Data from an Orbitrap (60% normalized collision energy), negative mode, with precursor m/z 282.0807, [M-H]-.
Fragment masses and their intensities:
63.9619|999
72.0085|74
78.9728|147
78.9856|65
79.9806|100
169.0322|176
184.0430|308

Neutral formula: C13H17NO4S. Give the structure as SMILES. c1ccc(CC)c(S(=O)(=O)NC(CC=C)C(=O)O)c1.
